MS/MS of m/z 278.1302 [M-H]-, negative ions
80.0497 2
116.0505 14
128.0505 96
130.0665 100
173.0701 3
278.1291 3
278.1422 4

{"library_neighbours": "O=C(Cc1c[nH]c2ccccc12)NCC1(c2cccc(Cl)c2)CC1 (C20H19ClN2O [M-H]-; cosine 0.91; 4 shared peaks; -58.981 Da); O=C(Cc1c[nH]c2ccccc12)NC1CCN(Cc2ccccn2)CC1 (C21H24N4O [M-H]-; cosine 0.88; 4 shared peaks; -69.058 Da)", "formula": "C17H17N3O", "groups": "amide; benzene ring; pyridine; indole", "smiles": "C(=O)(Cc1c[nH]c2ccccc12)NC(C)c1ccccn1", "instrument": "Bruker timsTOF Pro 2", "collision_energy": "40 eV", "ccs": "165.4"}
